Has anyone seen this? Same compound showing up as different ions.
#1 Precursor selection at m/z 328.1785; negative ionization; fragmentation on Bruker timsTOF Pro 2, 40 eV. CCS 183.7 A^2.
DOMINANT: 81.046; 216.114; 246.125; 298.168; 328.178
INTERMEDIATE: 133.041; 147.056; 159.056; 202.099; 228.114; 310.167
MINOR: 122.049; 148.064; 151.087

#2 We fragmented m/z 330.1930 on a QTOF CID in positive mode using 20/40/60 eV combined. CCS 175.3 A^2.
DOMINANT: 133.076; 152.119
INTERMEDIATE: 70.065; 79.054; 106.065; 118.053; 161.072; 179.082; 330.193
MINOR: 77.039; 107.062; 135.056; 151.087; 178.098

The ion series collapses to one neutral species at 329.1858 from 328.1785 as [M-H]-; 329.1857 from 330.1930 as [M+H]+.
{"formula": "C17H23N5O2", "fragments": "from the [M-H]- precursor, 298.168 C16H20N5O-, 246.125 C13H16N3O2-, 216.114 C12H14N3O-, 133.041 C7H5N2O-, 81.046 C4H5N2-", "smiles": "Cc1cnn(C2CCN(C(=O)c3c[nH]nc3C3CCOCC3)C2)c1"}
